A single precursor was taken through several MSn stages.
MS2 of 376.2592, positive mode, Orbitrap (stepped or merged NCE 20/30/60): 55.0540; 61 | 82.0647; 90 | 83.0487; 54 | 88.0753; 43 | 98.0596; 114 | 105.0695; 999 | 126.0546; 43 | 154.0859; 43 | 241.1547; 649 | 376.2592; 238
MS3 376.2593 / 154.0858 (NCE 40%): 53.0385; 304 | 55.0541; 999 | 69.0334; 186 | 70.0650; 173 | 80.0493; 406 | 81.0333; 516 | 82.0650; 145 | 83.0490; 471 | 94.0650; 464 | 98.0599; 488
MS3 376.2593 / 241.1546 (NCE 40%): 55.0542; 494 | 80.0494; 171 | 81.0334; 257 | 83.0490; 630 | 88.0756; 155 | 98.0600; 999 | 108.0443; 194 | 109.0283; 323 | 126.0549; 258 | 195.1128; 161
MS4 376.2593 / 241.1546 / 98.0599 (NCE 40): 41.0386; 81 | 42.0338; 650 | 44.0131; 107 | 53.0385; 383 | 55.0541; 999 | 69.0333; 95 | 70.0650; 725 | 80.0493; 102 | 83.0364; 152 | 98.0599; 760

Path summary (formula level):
C21H34N3O3+, minus C13H22N2O gives C8H12NO2+
C21H34N3O3+, minus C9H13N gives C12H21N2O3+, minus C7H13NO2 gives C5H8NO+
Q: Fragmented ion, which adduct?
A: [M+H]+
Q: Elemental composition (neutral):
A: C21H33N3O3
Q: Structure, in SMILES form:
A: CCOC1CC(CNC(=O)N(C)Cc2cccc(C)c2)(N2CCOCC2)C1
